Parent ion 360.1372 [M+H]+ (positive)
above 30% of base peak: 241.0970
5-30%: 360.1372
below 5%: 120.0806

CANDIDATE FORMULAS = C18H21N3O3S (-1.2 ppm), C11H15F6N7 (+1.7 ppm), C11H24ClFN5O3P (+2.8 ppm), C10H20ClF2N7O3 (+4.2 ppm); 40 CHNOPSFCl formulas within 5 ppm
FORMULA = C18H21N3O3S
FRAGMENTS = 241.0970 C14H13N2O2+
SMILES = COc1cccnc1C(=O)Nc1cccc(CN=S2(=O)CCCC2)c1
INSTRUMENT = Orbitrap ID-X
COLLISION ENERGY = NCE 20
